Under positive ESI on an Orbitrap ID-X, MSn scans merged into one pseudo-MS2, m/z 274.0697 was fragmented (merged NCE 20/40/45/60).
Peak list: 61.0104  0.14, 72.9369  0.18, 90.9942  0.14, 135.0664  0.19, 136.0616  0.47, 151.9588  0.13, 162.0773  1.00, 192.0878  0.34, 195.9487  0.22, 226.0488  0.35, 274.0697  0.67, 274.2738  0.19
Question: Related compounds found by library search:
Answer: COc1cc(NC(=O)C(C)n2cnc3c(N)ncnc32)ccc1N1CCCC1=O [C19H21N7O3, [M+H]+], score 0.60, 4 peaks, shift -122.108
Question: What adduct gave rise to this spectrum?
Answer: [M+H]+
Question: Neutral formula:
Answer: C8H12N5O4P
Question: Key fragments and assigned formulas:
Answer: 226.0488 C7H9N5O2P+; 192.0878 C8H10N5O+; 162.0773 C7H8N5+; 136.0616 C5H6N5+; 135.0664 C6H7N4+; 90.9942 C2H4O2P+
Question: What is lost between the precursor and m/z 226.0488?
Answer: CH4O2
Question: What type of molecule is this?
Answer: Imidazopyrimidines / Purines and purine derivatives
Question: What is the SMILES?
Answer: C(Cn1cnc2c(N)ncnc21)OCP(=O)(O)O
Question: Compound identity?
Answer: Adefovir
